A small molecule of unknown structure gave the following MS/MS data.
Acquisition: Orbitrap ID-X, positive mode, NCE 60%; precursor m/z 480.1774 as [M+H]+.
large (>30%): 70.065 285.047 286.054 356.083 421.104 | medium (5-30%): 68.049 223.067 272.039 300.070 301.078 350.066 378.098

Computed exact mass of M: 479.1700
Motif-indicating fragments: 70.065 = pyrrolinium (proline/pyrrolidine immonium)
Neutral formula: C23H25ClF3N5O
Which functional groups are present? aniline nitrogen; urea; benzene ring; pyrrolidine; aryl fluoride; aryl chloride
Annotated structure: CC(C)NC(=O)N1CCC(N=C2Nc3cc(F)ccc3N(CC(F)F)c3ccc(Cl)cc32)C1
Putative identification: NVS-PAK1-1
